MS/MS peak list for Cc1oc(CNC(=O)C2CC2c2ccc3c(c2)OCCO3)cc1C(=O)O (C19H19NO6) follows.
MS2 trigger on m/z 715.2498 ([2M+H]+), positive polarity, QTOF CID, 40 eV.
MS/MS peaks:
- S >30%: 203.071 139.039 340.121
- M 5-30%: 220.098 358.127 178.050 232.097 323.092
- W <5%: 269.080 233.096
